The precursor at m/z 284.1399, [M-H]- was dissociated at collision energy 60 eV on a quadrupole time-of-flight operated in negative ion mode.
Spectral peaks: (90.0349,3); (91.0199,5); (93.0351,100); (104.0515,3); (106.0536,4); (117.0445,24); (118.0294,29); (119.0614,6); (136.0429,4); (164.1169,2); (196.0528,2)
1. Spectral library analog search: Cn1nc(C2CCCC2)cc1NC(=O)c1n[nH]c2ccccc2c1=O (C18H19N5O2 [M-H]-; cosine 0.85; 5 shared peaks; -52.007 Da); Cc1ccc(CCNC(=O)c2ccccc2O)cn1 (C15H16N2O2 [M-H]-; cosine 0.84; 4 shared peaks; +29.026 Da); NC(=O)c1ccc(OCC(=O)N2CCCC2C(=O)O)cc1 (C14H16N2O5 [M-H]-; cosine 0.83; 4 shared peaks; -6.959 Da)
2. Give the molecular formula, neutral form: C16H19N3O2
3. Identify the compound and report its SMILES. COc1ccccc1C(=O)N1CCCCC1c1ncc[nH]1
4. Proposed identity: 2-(1H-imidazol-2-yl)-1-(2-methoxybenzoyl)piperidine
